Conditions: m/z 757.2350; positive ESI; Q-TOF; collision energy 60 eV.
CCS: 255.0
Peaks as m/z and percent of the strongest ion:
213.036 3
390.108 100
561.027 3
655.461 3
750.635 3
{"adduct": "[2M+Na]+", "neutral_mass": "367.1220", "formula": "C21H18FNO4", "precursor_ion": "C42H36F2N2NaO8+"}
